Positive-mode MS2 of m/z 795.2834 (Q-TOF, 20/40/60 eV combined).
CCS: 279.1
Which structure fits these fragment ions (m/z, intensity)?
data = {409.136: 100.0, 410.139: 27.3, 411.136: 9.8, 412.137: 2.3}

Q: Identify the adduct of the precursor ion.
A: [2M+Na]+
Q: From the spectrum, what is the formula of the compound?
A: C21H23FN2O2S
